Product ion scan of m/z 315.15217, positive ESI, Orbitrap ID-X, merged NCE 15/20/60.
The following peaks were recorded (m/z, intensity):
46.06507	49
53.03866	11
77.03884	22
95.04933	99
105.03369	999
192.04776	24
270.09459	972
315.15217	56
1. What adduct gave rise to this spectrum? [M+H]+
2. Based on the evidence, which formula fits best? C18H22N2OS
3. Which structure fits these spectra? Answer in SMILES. CN(C)Cc1sc2c(c1NC(=O)c1ccccc1)CCCC2
